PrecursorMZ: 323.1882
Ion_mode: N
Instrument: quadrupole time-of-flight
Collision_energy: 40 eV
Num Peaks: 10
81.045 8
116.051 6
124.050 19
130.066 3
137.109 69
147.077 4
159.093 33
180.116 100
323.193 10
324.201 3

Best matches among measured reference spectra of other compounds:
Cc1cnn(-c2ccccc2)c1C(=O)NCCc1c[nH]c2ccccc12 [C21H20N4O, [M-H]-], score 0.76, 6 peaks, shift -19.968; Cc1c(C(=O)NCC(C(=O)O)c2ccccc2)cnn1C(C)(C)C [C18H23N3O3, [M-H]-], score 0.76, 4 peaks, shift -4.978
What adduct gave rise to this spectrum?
[M-H]-
Empirical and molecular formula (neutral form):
C19H24N4O
For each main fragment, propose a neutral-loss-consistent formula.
180.116 C9H14N3O-, 159.093 C10H11N2-, 137.109 C8H13N2-, 130.066 C9H8N-, 116.051 C8H6N-, 81.045 C4H5N2-
Can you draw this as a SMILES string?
c1(CCNC(=O)c2cnn(C(C)CC)c2C)c[nH]c2ccccc12
